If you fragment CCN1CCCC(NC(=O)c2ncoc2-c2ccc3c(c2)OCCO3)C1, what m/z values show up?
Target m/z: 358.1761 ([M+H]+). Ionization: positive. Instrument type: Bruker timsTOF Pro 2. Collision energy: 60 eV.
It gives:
```
(82.0657,5) <C5H8N+>
(84.0816,83) <C5H10N+>
(107.0133,3) <C6H3O2+>
(110.0972,5) <C7H12N+>
(112.1130,100) <C7H14N+>
(135.0449,6) <C8H7O2+>
(146.0625,3) <C9H8NO+>
(147.0451,48)
(148.0411,16) <C8H6NO2+>
(163.0405,39)
(174.0560,35) <C10H8NO2+>
(202.0511,11) <C11H8NO3+>
```
CCS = 195.7
